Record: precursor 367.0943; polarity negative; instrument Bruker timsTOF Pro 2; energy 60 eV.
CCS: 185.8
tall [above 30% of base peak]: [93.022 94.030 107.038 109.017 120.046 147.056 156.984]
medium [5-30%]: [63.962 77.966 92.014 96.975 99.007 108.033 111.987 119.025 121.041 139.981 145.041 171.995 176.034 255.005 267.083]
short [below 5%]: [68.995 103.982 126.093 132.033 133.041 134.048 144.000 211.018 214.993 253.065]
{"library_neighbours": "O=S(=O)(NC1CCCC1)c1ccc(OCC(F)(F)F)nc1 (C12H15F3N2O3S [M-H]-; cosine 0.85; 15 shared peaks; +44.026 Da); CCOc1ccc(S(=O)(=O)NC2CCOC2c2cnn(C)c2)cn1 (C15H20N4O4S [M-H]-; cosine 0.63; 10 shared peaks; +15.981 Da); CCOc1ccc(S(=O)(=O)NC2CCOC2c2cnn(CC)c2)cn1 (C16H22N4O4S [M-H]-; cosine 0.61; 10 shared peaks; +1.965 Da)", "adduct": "[M-H]-", "neutral_mass": "368.1018", "formula": "C14H19F3N2O4S", "precursor_ion": "C14H18F3N2O4S-", "smiles": "O=S(=O)(NC1CCC(CO)CC1)c1ccc(OCC(F)(F)F)nc1"}
